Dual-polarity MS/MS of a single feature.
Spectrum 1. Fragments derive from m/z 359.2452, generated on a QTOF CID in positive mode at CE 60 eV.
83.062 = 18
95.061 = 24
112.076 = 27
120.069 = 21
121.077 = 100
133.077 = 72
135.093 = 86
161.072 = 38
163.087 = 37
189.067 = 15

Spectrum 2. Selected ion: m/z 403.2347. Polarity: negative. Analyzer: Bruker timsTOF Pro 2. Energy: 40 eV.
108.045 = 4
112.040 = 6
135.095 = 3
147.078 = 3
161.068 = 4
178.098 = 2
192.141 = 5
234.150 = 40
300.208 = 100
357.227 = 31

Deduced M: 358.2379 from 359.2452 as [M+H]+; 358.2365 from 403.2347 as [M+HCOO]-.
Which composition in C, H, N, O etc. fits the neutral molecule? C20H30N4O2. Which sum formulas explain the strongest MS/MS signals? from the [M+H]+ precursor, 163.087 C9H11N2O+, 161.072 C9H9N2O+, 135.093 C8H11N2+, 133.077 C8H9N2+, 121.077 C7H9N2+. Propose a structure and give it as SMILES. n1ccn(C)c1C1C(C(=O)NCCC2=CCCCCC2)CCC(=O)N1C.
